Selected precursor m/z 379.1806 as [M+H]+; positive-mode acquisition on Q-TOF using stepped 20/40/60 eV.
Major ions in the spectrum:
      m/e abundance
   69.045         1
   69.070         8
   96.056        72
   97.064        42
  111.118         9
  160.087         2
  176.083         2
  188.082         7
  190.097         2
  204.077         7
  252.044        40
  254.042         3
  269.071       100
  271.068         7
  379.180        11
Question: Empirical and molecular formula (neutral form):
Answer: C18H26N4O3S
Question: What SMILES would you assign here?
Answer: c1cc(S(=O)(=O)NC2CCCCCCC2)ccc1OCc1ncnn1C
